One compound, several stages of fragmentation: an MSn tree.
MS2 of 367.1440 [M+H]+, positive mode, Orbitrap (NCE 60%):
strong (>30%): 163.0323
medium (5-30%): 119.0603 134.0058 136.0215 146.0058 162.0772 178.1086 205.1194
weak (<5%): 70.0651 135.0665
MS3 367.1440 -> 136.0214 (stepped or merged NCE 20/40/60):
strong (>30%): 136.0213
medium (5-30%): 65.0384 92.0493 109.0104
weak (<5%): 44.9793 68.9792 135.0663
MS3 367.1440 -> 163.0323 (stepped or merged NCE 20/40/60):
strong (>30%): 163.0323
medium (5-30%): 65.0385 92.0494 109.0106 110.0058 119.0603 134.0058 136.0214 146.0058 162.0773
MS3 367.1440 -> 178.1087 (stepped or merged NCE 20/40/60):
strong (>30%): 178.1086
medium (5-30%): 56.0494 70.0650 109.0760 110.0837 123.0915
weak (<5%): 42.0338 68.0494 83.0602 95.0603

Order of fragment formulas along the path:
C17H19N8S+ -(C9H12N6)-> C8H7N2S+
C17H19N8S+ -(C9H7N3S)-> C8H12N5+
Predicted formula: C17H18N8S. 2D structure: c1csc(-c2[nH]ncc2CN2CCN(c3cnn4cnnc4c3)CC2)c1. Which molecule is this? 1-{[3-(THIOPHEN-2-YL)-1H-PYRAZOL-4-YL]METHYL}-4-{[1,2,4]TRIAZOLO[4,3-B]PYRIDAZIN-7-YL}PIPERAZINE.
